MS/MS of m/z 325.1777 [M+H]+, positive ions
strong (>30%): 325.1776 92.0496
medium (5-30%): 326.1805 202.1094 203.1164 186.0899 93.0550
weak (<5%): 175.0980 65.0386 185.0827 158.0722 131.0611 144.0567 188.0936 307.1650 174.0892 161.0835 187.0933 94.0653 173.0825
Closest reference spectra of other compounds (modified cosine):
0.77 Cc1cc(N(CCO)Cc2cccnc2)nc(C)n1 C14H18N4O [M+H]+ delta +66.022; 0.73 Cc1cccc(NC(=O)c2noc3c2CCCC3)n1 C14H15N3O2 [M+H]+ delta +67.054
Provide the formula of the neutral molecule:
C17H20N6O
Major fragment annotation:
202.1094 C10H12N5+; 175.0980 C9H11N4+; 92.0496 C6H6N+
Unsaturation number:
11
Connectivity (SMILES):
Cc1cc(C)n(-c2cncc(N(CCO)Cc3cccnc3)n2)n1
Instrument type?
Bruker timsTOF Pro 2
Collision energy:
stepped 20/40/60 eV
Collision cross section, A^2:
173.6
